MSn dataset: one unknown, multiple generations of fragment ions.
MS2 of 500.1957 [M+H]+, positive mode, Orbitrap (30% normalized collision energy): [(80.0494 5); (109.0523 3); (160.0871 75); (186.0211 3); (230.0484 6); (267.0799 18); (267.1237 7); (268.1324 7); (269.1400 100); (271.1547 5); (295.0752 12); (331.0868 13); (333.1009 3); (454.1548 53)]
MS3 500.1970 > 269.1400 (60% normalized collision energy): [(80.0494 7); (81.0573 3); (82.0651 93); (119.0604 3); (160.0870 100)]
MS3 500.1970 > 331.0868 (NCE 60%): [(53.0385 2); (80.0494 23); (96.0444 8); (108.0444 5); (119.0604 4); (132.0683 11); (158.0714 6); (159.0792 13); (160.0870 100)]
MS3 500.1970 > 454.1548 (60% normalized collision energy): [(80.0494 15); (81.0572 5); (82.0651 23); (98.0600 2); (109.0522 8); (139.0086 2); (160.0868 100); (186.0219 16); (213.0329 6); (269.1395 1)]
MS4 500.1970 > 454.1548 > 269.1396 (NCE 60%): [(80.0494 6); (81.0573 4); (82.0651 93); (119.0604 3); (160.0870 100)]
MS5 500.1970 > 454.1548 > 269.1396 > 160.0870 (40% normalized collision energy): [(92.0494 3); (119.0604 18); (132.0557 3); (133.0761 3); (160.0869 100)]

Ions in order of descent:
C24H30N5O5S+ -(C9H13NO4S)-> C15H17N4O+
C24H30N5O5S+ -(C2H6O)-> C22H24N5O4S+ -(C7H7NO3S)-> C15H17N4O+ -(C6H7NO)-> C9H10N3+
Formula: C24H29N5O5S
Class: Benzimidazoles
Smiles: CCOC(=O)c1c(C)[nH]c(C)c1S(=O)(=O)N1CCC(C(=O)N2CCn3c2nc2ccccc23)CC1
